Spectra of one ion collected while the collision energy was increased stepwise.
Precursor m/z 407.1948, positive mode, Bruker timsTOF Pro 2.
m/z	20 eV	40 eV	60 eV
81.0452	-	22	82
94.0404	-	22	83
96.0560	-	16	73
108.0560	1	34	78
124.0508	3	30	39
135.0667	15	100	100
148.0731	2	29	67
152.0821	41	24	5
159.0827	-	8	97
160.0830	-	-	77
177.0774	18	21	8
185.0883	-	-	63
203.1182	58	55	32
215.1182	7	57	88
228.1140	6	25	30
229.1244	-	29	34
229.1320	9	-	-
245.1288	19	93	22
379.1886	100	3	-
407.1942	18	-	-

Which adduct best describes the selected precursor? [M+H]+. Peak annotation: 245.1288 C14H17N2O2+; 228.1140 C13H14N3O+; 215.1182 C13H15N2O+; 203.1182 C12H15N2O+. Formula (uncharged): C20H22N8O2. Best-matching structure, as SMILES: COc1cccc(-n2nc(C)c(C3COCCN3c3nccn4nnnc34)c2C)c1. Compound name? 3-[1-(3-methoxyphenyl)-3,5-dimethyl-1H-pyrazol-4-yl]-4-{[1,2,3,4]tetrazolo[1,5-a]pyrazin-8-yl}morpholine.
